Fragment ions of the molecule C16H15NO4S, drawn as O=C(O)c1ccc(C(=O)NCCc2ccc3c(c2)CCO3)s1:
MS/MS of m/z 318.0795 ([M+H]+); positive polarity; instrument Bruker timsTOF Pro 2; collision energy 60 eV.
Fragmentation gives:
m/z 91.054 (I 100),
m/z 128.063 (I 65),
m/z 107.050 (I 42),
m/z 147.081 (I 41),
m/z 110.990 (I 33),
m/z 132.058 (I 32),
m/z 127.055 (I 31),
m/z 117.070 (I 24)
CCS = 172.8
